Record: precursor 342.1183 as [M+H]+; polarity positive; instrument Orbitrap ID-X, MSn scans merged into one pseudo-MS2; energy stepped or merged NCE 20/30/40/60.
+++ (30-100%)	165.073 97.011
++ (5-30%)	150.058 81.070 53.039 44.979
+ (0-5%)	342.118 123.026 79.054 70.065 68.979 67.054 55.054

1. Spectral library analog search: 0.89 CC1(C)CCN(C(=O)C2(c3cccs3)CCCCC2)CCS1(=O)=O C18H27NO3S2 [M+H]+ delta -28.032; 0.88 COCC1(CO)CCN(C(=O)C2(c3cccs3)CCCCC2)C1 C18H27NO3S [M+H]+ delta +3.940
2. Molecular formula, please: C16H23NO3S2
3. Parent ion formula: C16H24NO3S2+
4. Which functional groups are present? amide, sulfone, pyrrolidine, thiophene
5. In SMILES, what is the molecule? CS(=O)(=O)C1CCN(C(=O)C2(c3cccs3)CCCCC2)C1
